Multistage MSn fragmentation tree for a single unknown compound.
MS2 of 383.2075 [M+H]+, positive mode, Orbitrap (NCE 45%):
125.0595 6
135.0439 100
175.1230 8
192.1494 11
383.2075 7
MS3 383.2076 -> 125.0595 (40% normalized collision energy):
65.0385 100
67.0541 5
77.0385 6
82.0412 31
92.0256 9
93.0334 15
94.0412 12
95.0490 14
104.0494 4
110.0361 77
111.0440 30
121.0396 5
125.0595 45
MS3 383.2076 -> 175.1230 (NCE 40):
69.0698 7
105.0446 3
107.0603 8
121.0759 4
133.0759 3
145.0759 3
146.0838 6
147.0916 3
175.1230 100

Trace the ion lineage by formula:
C21H27N4O3+ -(C10H12N2O3)-> C11H15N2+
1. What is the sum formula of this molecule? C21H26N4O3
2. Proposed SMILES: COc1cccc(C(=O)NCC(=O)NCC2CCN(c3ccncc3)CC2)c1
